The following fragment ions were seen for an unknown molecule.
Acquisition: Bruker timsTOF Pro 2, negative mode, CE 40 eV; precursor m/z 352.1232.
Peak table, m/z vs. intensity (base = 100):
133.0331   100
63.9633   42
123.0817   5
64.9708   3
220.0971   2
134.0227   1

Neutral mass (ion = [M-H]-): 352.1232 + 1.0073 = 353.1305 Da.
formula_candidates=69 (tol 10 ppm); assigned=C17H23NO5S; error=+2.2 ppm; rdbe=7
Candidate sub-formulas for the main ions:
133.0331 C5H9O2S-, loss of C12H13NO3
123.0817 C8H11O-, loss of C9H11NO4S
64.9708 HO2S-, loss of C17H21NO3
63.9633 O2S-, loss of C17H22NO3
Bond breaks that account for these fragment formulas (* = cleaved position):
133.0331 *S(=O)(=O)C1CCCC1
Assigned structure C1CCOc2ccc(NC(=O)CCS(=O)(=O)C3CCCC3)cc2O1; molecular formula C17H23NO5S.
